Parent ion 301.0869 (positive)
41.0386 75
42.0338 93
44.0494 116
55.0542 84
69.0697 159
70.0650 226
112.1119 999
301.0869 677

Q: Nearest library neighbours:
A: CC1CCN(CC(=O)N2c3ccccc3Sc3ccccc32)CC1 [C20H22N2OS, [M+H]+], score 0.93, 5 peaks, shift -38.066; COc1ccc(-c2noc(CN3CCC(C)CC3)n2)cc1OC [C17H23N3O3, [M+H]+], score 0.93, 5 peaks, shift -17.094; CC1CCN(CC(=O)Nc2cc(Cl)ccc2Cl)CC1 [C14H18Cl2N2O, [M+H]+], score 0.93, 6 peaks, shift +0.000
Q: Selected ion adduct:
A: [M+H]+
Q: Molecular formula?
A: C14H18Cl2N2O
Q: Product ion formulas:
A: 112.1119 C7H14N+; 70.0650 C4H8N+; 69.0697 C5H9+; 55.0542 C4H7+; 44.0494 C2H6N+; 42.0338 C2H4N+; 41.0386 C3H5+
Q: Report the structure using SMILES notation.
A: CC1CCN(CC(=O)Nc2cc(Cl)cc(Cl)c2)CC1
Q: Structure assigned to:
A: N-(3,5-dichlorophenyl)-2-(4-methylpiperidin-1-yl)acetamide
Q: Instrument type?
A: Orbitrap ID-X, MSn scans merged into one pseudo-MS2
Q: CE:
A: NCE 20/30/40/60 merged
